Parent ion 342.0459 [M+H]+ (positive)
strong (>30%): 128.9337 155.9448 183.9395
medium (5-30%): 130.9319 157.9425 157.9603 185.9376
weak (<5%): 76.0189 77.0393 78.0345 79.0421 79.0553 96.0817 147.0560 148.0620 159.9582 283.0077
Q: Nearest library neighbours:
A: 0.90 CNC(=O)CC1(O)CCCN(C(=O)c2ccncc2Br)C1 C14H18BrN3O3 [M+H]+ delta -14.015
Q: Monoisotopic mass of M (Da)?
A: 341.0375
Q: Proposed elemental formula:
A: C13H16BrN3O3
Q: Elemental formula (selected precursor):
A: C13H17BrN3O3+
Q: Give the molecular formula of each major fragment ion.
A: 183.9395 C6H3BrNO+, 157.9603 C5H5BrN+, 155.9448 C5H3BrN+
Q: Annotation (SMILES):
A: NC(=O)CC1(O)CCCN(C(=O)c2ccncc2Br)C1
Q: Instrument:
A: Bruker timsTOF Pro 2
Q: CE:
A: 60 eV
Q: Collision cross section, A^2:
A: 166.4
